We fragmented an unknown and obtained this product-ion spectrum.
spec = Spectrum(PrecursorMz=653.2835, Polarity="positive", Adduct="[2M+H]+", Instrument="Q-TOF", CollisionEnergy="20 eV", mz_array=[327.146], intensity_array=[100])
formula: C17H18N4O3
smiles: C1CCC(C(=O)O)CN1C(=O)c1cccc(Nc2cnccn2)c1
